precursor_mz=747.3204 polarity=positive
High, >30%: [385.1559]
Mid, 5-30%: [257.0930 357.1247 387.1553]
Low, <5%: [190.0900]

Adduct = [2M+Na]+
Neutral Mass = 362.1664
Formula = C19H26N2O3S
Fragments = 385.1559 C19H26N2NaO3S+, 257.0930 C9H18N2NaO3S+, 190.0900 C8H16NO2S+
Groups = amide, sulfonamide, benzene ring, pyrrolidine
Smiles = c1ccc2c(c1)C1CCC2N1C(=O)C1CCCN1S(=O)(=O)CCCC
Name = 11-[1-(butane-1-sulfonyl)pyrrolidine-2-carbonyl]-11-azatricyclo[6.2.1.0,2,7]undeca-2,4,6-triene
Instrument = Bruker timsTOF Pro 2
Collision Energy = 60 eV
Ccs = 273.1
